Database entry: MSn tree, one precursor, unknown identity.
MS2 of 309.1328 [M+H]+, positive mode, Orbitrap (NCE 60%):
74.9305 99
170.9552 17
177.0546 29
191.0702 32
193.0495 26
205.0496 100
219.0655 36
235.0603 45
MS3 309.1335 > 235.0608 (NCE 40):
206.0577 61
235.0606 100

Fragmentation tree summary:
C16H21O6+ -(C4H10O)-> C12H11O5+
Predicted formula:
C16H20O6
Suggested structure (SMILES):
COc1cc2oc(=O)ccc2c(OC)c1CC(O)C(C)(C)O
Which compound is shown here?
Toddalolactone
Taxonomic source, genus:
Toddalia
